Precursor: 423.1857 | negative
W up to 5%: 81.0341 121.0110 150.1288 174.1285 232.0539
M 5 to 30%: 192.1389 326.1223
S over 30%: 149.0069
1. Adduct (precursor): [M-H]-
2. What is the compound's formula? C23H28N4O2S
3. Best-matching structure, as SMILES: Cn1ccc(NC(=O)c2ccccc2SCC(=O)NC23CC4CC(CC(C4)C2)C3)n1
4. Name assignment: 2-({[(adamantan-1-yl)carbamoyl]methyl}sulfanyl)-N-(1-methyl-1H-pyrazol-3-yl)benzamide
5. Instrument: Bruker timsTOF Pro 2
6. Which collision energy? 60 eV
7. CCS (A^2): 201.9
